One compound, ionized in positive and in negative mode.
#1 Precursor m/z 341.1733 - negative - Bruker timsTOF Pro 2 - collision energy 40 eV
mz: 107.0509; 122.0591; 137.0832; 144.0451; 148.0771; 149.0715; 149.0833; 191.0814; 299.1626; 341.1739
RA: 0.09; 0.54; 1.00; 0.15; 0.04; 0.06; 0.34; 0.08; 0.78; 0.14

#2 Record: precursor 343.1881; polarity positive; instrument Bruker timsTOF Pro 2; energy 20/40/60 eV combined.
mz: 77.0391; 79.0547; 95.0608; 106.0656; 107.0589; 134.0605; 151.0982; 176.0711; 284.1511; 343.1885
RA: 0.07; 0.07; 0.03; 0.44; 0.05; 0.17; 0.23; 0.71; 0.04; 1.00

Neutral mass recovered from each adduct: 342.1806 from 341.1733 as [M-H]-; 342.1808 from 343.1881 as [M+H]+.
What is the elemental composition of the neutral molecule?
C17H22N6O2
Which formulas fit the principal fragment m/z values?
from the [M-H]- precursor, 299.1626 C15H19N6O-; 149.0833 C7H9N4-; 144.0451 C9H6NO-; 137.0832 C6H9N4-; 107.0509 C7H7O-
Structure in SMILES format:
Cn1nc(C2CCCN2C(=O)c2cccc(CNC(C)=O)c2)nc1N
